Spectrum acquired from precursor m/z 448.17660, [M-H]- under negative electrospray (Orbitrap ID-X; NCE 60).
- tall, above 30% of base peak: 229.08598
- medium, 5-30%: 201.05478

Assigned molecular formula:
C26H27NO6
Precursor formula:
C26H26NO6-
Annotated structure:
c12ccc(OC(C)C(=O)NC(Cc3ccccc3)C(=O)O)c(C)c1oc(=O)c1c2CCCC1
